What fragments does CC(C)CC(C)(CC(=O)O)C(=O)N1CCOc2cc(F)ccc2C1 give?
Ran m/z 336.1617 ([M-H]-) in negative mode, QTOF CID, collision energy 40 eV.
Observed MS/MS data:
Dominant (over 30%): 125.0972 [C8H13O-] / 137.0481 [C7H7NO2-] / 151.0767 [C9H11O2-] / 168.1397 [C10H18NO-] / 194.1195 | Intermediate (5 to 30%): 124.0330 [C7H5FO-] / 166.0676 [C9H9FNO-] / 212.1292 [C11H18NO3-]
Collision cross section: 178.9
